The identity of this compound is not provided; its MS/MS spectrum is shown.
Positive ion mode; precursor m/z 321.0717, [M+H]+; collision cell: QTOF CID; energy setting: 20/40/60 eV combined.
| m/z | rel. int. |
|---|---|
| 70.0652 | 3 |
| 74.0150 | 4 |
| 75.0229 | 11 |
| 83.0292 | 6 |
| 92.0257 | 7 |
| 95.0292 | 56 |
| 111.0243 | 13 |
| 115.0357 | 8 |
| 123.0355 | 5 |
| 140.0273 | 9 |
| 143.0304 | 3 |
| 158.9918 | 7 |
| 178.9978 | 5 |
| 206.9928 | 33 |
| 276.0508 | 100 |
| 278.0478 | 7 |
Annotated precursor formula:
C12H15F2N2O4S+
Which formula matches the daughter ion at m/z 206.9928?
C7H5F2O3S+
Losses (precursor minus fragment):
CH3NO (formamide (or NH3 + CO)) to 276.0508
What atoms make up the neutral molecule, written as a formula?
C12H14F2N2O4S
Putative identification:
1-[2-(difluoromethoxy)benzenesulfonyl]pyrrolidine-2-carboxamide
SMILES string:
NC(=O)C1CCCN1S(=O)(=O)c1ccccc1OC(F)F
